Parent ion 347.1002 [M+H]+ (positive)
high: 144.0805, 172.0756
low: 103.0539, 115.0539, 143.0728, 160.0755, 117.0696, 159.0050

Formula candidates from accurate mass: C18H13F3N2O2 (0.0 ppm), C11H22O10S (-1.3 ppm), C19H17F2O2P (-1.4 ppm), C15H20ClFN2O2S (+3.2 ppm), C14H20FN2O3PS (+3.7 ppm); 49 CHNOPSFCl formulas within 5 ppm. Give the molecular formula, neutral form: C18H13F3N2O2. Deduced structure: Cn1c(=O)c(CNC(=O)c2ccc(F)c(F)c2F)cc2ccccc21. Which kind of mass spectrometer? Orbitrap ID-X. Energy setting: NCE 60.
